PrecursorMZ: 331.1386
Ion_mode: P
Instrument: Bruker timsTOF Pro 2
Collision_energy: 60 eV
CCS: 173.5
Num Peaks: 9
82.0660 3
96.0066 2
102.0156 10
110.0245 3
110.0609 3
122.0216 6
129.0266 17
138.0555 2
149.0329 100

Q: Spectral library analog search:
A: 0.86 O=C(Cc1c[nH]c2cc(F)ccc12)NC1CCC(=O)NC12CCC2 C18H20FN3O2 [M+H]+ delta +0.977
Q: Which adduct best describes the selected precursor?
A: [M+H]+
Q: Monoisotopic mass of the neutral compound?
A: 330.1304
Q: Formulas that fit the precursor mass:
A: C14H17F3N4O2 (+2.9 ppm), C16H26O3S2 (-3.1 ppm), C16H23FO4S (+3.7 ppm), C10H24FN4O3PS (+6.8 ppm), C11H26N2O5S2 (+9.1 ppm); 56 CHNOPSFCl formulas within 10 ppm
Q: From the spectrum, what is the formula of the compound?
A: C14H17F3N4O2
Q: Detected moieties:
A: amide; imidazole; trifluoromethyl
Q: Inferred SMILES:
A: O=C(NCc1nc(C(F)(F)F)c[nH]1)C1(C(=O)NC2CC2)CCC1
